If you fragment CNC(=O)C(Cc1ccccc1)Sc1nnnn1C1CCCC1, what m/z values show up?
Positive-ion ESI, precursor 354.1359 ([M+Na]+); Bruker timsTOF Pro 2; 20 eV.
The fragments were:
#M/Z	INTENSITY	Annotation
354.1361	100	C16H21N5NaOS+
328.1297	3
326.1297	43
258.0670	7
243.0561	5
217.0510	7
216.0455	5	C10H11NNaOS+
185.0802	7
184.0736	11	C10H11NNaO+
125.9987	64	C3H5NNaOS+
